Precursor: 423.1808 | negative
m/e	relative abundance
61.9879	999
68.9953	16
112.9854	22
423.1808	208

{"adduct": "[M+Cl]-", "candidate_formulas": "C20H28N4O4 (+0.9 ppm), C18H36ClF2O2P (+1.2 ppm), C12H32N6O6S (+2.6 ppm); 35 CHNOPSFCl formulas within 5 ppm", "formula": "C20H28N4O4", "precursor_ion": "C20H28ClN4O4-", "smiles": "COc1cc(C)ccc1C(=O)N1CCC2(NC(=O)CCNC(N)=O)CCCC12", "instrument": "Orbitrap ID-X", "collision_energy": "NCE 15/20/60 merged"}
